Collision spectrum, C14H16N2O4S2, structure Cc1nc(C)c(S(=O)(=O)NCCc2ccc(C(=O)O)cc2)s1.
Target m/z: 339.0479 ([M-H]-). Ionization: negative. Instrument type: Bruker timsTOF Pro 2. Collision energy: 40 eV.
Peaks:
MZ | Rel. Int. | label
63.9632 | 0.094 | O2S-
64.9707 | 0.286 | HO2S-
70.9966 | 0.048 | 
78.9730 | 0.029 | HNO2S-
91.0555 | 0.520 | C7H7-
91.9817 | 0.233 | CH2NO2S-
111.0149 | 0.042 | C5H5NS-
112.0222 | 0.084 | C5H6NS-
118.0659 | 0.299 | C8H8N-
120.0803 | 0.043 | C8H10N-
134.0373 | 0.040 | C8H6O2-
135.0448 | 0.747 | C8H7O2-
164.0709 | 0.069 | C9H10NO2-
166.0331 | 0.130 | C8H8NOS-
184.0438 | 1.000 | C8H10NO2S-
187.0463 | 0.076 | 
190.9960 | 0.083 | 
201.0634 | 0.024 | 
